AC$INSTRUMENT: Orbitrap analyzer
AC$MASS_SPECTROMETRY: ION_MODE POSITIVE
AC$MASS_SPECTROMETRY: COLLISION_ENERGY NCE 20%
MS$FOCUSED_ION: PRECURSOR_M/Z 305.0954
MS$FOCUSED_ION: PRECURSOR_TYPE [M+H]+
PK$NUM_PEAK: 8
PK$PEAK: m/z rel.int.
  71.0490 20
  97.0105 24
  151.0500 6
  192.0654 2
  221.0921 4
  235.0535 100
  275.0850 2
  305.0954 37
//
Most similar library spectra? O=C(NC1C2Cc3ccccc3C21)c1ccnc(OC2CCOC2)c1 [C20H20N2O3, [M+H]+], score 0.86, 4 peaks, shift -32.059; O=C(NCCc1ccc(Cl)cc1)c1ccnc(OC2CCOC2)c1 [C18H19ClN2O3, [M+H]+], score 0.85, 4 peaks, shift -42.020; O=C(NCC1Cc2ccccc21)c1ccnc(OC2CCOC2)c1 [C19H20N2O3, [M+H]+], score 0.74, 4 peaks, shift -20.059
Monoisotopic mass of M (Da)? 304.0882
What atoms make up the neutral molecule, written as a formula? C15H16N2O3S
Top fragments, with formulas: 235.0535 C11H11N2O2S+; 221.0921 C11H13N2O3+; 151.0500 C7H7N2O2+; 97.0105 C5H5S+; 71.0490 C4H7O+
SMILES: O=C(NCc1cccs1)c1ccnc(OC2CCOC2)c1
